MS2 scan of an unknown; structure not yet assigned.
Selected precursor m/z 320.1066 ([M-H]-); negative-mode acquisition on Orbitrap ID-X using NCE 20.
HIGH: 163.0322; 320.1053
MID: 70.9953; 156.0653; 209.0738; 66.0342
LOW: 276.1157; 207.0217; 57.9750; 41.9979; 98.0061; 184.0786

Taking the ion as [M-H]-, the neutral mass is 320.1066 + 1.0073 = 321.1139 Da.
Even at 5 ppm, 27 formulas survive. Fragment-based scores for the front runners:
C10H20ClN7OS +0.1 ppm, 98%
C11H23F3NO2PS -0.1 ppm, 92%
C15H19N3O3S -2.6 ppm, 100%
C7H21ClFN7O2S -3.5 ppm, 94%
Result: C15H19N3O3S (-2.6 ppm, RDBE 8). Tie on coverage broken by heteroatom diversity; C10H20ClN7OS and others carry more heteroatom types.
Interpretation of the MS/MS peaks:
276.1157 C14H18N3OS-, loss of carbon dioxide (CO2)
209.0738 C10H13N2OS-, loss of C5H5NO2
163.0322 C8H7N2S-, loss of C7H11NO3
156.0653 C7H10NO3-, loss of C8H8N2S
66.0342 C4H4N-, loss of C11H14N2O3S
Substructures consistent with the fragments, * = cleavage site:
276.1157 *C(NC(=O)c1sc(-n2cccc2)nc1C)C(C)CC
209.0738 *c1nc(C)c(C(=O)NC(*)C(C)CC)s1
163.0322 *c1sc(-n2cccc2)nc1C
156.0653 *C(=O)NC(C(=O)O)C(C)CC
Record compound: EiM08-09946 [C15H19N3O3S] CCC(C)C(NC(=O)c1sc(-n2cccc2)nc1C)C(=O)O
